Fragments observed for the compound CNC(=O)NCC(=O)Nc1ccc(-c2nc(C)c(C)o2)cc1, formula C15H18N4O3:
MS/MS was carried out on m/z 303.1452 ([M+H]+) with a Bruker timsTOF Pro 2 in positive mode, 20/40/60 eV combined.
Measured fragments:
189.103 100 C11H13N2O+
246.125 45 C13H16N3O2+
120.045 14 C7H6NO+
119.061 12 C7H7N2+
201.103 12 C12H13N2O+
272.103 10 C14H14N3O3+
92.050 6 C6H6N+
188.096 5 C11H12N2O+
115.051 4 C4H7N2O2+
215.082 3 C12H11N2O2+
104.050 3 C7H6N+
132.045 3 C8H6NO+
146.084 3 C9H10N2+
161.085 3
